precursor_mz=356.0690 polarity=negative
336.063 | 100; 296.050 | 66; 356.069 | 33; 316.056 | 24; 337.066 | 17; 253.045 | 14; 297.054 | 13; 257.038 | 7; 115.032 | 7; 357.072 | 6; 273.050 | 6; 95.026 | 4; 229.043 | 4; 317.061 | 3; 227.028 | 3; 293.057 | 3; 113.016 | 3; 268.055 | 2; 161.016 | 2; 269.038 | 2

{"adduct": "[M-H]-", "neutral_mass": "357.0759", "formula": "C15H14F3N3O2S", "groups": "amide, pyridine, thiophene, trifluoromethyl", "smiles": "Cc1nc(-c2cccs2)ccc1C(=O)NCC(=O)NCC(F)(F)F", "instrument": "Bruker timsTOF Pro 2", "collision_energy": "20 eV", "ccs": "183.5"}
